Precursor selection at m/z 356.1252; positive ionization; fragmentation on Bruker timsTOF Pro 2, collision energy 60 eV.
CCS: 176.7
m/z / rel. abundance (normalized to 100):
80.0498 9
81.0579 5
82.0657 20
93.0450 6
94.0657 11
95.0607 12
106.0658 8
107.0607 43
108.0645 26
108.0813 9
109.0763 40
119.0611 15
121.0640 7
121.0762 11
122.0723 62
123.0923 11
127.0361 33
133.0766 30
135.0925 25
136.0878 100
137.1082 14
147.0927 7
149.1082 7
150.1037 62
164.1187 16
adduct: [M+H]+
formula: C16H19F2N3O2S
smiles: CN(C1CCCc2c1cnn2C)S(=O)(=O)Cc1c(F)cccc1F
